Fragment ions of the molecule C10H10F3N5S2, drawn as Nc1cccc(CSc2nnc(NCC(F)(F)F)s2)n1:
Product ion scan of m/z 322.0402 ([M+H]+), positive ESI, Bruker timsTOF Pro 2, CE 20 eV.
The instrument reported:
strong [30-100%]:
139.0333 [C6H7N2S+] 322.0411 [C10H11F3N5S2+]
medium [5-30%]:
184.0160 [C4H5F3N3S+] 288.0530 107.0611 [C6H7N2+]
weak [0-5%]:
289.0609 108.0683
